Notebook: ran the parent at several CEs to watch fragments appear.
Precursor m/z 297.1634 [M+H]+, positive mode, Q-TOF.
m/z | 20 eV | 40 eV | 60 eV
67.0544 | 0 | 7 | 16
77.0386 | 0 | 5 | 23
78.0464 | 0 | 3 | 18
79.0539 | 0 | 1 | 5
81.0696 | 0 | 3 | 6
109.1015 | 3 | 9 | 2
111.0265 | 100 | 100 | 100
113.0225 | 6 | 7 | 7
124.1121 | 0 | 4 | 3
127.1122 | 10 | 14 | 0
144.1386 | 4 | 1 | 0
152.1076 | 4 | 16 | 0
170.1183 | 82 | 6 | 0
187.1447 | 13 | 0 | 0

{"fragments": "187.1447 C9H19N2O2+, 170.1183 C9H16NO2+, 152.1076 C9H14NO+, 127.1122 C8H15O+, 111.0265 C6H7S+, 78.0464 C6H6+, 67.0544 C5H7+", "formula": "C15H24N2O2S", "smiles": "Cc1ccc(CNC(=O)NCCCC2CCCCO2)s1", "name": "3-[(5-methylthiophen-2-yl)methyl]-1-[3-(oxan-2-yl)propyl]urea"}
